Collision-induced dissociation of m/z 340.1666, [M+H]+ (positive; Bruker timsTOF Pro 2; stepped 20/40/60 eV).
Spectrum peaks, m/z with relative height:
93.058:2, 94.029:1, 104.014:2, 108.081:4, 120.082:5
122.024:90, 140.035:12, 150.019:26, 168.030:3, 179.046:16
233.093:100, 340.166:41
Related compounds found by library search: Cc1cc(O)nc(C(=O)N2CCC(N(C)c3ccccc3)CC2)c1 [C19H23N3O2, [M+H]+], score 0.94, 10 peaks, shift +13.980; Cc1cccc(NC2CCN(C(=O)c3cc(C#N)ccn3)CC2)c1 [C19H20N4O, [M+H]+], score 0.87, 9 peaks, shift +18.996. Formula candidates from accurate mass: C12H27ClN5O2P (+0.7 ppm), C16H28ClF2NS (-1.7 ppm), C19H21N3O3 (+3.0 ppm), C17H18FN7 (-4.3 ppm), C11H25N5O5S (+5.0 ppm); 43 CHNOPSFCl formulas within 10 ppm. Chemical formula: C19H21N3O3. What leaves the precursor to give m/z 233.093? C7H9N. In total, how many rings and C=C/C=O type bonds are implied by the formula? 11. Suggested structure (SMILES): CN(c1ccccc1)C1CCN(C(=O)c2ccnc(C(=O)O)c2)CC1.
